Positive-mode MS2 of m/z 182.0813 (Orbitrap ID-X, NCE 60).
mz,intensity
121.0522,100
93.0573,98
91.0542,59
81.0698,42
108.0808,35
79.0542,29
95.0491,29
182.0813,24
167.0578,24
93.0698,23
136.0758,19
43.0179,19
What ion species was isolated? [M+H]+. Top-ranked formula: C9H11NO3. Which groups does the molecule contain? carboxylic acid, pyridine. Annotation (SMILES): CC(C)c1ccc(C(=O)O)c(=O)[nH]1.
